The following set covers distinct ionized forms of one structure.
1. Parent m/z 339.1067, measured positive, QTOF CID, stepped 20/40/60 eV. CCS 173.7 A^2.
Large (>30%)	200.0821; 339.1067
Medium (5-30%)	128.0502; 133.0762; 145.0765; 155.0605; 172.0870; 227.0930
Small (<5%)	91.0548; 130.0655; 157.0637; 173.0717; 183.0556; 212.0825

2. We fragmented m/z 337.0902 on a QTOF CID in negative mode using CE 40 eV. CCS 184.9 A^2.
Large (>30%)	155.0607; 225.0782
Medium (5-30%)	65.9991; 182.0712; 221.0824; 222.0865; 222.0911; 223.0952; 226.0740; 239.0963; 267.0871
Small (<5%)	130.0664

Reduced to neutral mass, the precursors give 338.0994 from 339.1067 as [M+H]+, 338.0975 from 337.0902 as [M-H]-.
{"formula": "C15H13F3N4O2", "fragments": "from the [M+H]+ precursor, 227.0930 C12H11N4O+", "smiles": "Cc1ccccc1-n1ncc2c(=O)n(CC(O)C(F)(F)F)cnc21"}
